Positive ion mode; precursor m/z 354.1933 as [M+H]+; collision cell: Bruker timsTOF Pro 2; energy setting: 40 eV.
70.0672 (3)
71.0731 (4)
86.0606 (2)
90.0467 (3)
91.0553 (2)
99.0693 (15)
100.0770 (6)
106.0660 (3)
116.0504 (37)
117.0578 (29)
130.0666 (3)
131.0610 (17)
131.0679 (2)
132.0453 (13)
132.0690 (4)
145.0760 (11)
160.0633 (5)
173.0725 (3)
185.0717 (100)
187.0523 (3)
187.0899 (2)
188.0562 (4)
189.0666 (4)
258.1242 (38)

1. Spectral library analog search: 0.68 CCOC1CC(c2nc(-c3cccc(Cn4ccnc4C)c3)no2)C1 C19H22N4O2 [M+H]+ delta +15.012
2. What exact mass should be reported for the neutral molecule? 353.1852
3. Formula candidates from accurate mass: C19H23N5O2 (+2.4 ppm), C14H24ClN9 (+4.8 ppm), C14H29FN3O4P (-5.5 ppm), C14H23F4N5O (+6.1 ppm), C14H21F2N9 (-7.9 ppm); 33 CHNOPSFCl formulas within 10 ppm
4. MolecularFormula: C19H23N5O2
5. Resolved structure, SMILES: Cc1cc(C)n(Cc2ccc(-c3noc(C4CNCC(C)O4)n3)cc2)n1
